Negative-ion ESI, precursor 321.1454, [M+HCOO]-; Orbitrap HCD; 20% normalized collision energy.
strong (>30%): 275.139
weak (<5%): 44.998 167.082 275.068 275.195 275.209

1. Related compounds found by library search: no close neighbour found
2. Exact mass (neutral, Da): 276.1474
3. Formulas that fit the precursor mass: C13H22F2N2S (+0.1 ppm), C15H20N2O3 (-0.7 ppm), C9H21N6O2P (+3.0 ppm), C12H21FN2O4 (-4.8 ppm); 8 CHNOPSFCl formulas within 5 ppm
4. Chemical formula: C15H20N2O3
5. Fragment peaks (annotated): 275.139 C15H19N2O3-
6. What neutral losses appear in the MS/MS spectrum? CH2O2 (formic acid from the adduct) to 275.139
7. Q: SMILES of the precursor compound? CNC(=O)C1CCCCN1C(=O)c1ccc(C)c(O)c1
8. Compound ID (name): 1-(3-hydroxy-4-methylbenzoyl)-N-methylpiperidine-2-carboxamide
